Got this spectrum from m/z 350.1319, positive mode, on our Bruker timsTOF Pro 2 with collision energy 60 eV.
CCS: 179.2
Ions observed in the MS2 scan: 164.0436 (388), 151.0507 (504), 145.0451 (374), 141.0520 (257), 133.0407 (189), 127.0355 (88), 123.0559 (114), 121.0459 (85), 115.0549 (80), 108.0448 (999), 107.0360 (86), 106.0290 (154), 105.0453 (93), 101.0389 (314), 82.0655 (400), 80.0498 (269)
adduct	[M+H]+
neutral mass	349.1238
precursor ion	C17H18F2N3O3+
fragments	164.0436 C7H6N3O2+; 151.0507 C7H7N2O2+; 145.0451 C10H6F+; 108.0448 C6H6NO+; 82.0655 C5H8N+
formula	C17H17F2N3O3
rdbe	10
groups	amide, alcohol, benzene ring, pyrrolidine, aryl fluoride
smiles	c1(C2CC(O)CN2C(=O)c2cc(C(N)=O)cn2C)ccc(F)c(F)c1
name	5-[2-(3,4-difluorophenyl)-4-hydroxypyrrolidine-1-carbonyl]-1-methyl-1H-pyrrole-3-carboxamide
